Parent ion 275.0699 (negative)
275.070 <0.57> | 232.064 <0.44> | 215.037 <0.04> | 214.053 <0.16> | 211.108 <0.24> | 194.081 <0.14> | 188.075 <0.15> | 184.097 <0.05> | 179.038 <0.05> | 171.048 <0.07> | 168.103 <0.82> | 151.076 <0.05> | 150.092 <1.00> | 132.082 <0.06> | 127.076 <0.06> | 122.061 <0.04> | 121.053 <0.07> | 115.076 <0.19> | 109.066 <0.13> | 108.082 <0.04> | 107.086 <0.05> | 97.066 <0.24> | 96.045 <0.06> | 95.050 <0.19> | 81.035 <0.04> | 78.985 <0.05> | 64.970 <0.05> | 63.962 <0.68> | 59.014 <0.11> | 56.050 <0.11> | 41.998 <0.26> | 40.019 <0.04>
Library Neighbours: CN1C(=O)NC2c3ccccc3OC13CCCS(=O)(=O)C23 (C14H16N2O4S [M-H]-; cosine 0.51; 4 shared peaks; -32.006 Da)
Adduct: [M-H]-
Neutral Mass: 276.0780
Formula: C10H16N2O5S
Diagnostic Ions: 41.998 = cyanate
Class: Organoheterocyclic compounds > Biotin and derivatives
Smiles: C12CS(=O)(=O)C(CCCCC(=O)O)C1NC(=O)N2
Name: Biotin sulfone
Instrument: Orbitrap ID-X, MSn scans merged into one pseudo-MS2
Collision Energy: stepped or merged NCE 20/30/40/60
